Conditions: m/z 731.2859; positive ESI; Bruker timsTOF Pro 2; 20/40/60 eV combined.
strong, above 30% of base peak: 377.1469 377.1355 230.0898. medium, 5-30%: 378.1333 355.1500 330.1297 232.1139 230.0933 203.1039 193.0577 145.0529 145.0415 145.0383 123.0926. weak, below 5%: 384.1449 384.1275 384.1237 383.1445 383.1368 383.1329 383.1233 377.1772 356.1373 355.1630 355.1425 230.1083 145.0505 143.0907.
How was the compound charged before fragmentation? [2M+Na]+. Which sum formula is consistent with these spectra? C19H19FN4O2. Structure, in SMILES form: c1cc(CNC(=O)CN(CC)C(=O)c2ccc3[nH]cnc3c2)ccc1F.
